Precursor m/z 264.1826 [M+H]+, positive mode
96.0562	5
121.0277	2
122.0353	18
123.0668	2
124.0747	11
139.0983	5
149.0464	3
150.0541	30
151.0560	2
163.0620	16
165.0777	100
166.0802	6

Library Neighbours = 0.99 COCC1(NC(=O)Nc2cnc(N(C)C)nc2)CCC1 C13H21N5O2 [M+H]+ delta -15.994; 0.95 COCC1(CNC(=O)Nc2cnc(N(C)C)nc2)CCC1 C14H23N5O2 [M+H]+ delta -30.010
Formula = C13H21N5O
Name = 3-(1-cyclobutylethyl)-1-[2-(dimethylamino)pyrimidin-5-yl]urea
Smiles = CC(NC(=O)Nc1cnc(N(C)C)nc1)C1CCC1
Instrument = Bruker timsTOF Pro 2
Collision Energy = 40 eV
Ccs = 171.7
